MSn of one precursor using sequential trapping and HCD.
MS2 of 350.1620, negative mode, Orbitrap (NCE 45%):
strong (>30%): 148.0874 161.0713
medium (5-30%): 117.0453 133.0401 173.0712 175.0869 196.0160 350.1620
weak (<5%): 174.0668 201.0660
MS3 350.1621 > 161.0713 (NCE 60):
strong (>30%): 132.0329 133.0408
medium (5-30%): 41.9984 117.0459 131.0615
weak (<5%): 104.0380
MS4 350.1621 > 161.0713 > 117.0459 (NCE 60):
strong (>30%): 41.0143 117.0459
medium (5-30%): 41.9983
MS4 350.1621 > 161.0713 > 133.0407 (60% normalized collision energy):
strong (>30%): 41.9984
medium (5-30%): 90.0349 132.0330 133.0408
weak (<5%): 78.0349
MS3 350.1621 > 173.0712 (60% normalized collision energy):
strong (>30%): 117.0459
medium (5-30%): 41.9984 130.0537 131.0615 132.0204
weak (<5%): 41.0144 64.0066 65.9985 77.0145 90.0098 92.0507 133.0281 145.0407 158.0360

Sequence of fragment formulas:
C19H20N5O2- -(C10H11N3O)-> C9H9N2O- -(C2H4O)-> C7H5N2-
C19H20N5O2- -(C10H11N3O)-> C9H9N2O- -(C2H4)-> C7H5N2O-
C19H20N5O2- -(C9H11N3O)-> C10H9N2O-
Q: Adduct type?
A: [M-H]-
Q: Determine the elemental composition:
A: C19H21N5O2
Q: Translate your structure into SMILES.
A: CCn1c(=O)n(CC(=O)Nc2cnc(CC3CC3)nc2)c2ccccc21
